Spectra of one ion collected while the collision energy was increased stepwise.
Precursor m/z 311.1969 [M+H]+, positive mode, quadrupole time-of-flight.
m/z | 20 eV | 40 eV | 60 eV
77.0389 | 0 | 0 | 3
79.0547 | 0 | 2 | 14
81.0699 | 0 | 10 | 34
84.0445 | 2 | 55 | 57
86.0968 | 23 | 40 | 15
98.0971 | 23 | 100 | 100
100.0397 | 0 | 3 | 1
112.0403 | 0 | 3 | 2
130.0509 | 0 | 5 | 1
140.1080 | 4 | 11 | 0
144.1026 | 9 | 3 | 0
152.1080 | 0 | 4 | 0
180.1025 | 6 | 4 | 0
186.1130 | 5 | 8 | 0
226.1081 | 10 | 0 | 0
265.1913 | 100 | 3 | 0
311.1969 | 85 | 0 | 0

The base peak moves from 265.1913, C15H25N2O2+, at the lowest energy to 98.0971, C6H12N+, at the highest.
fragments	265.1913 C15H25N2O2+; 226.1081 C11H16NO4+; 140.1080 C8H14NO+; 98.0971 C6H12N+; 86.0968 C5H12N+; 84.0445 C4H6NO+; 81.0699 C6H9+; 79.0547 C6H7+
formula	C16H26N2O4
smiles	CC(C)CN1CC(C(=O)NC2(C(=O)O)CCCCC2)CC1=O
